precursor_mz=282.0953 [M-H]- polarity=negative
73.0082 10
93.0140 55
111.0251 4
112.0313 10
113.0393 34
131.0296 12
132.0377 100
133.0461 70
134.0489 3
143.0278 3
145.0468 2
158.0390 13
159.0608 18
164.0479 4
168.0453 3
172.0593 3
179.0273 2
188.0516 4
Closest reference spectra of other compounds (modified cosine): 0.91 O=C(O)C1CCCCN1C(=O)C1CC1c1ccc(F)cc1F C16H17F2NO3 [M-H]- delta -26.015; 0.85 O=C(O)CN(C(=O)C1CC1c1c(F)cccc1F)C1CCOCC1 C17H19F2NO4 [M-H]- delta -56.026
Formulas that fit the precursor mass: C14H15F2NO3 (+2.0 ppm), C17H14FNO2 (+6.1 ppm), C10H22NO4PS (+6.6 ppm), C12H15ClFN5 (+9.1 ppm); 25 CHNOPSFCl formulas within 10 ppm
From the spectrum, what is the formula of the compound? C14H15F2NO3
List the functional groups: carboxylic acid; amide; benzene ring; aryl fluoride
Identify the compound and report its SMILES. CC(C(=O)O)N(C)C(=O)C1CC1c1ccc(F)cc1F
MS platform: Bruker timsTOF Pro 2
CE: 60 eV
Collision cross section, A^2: 163.0
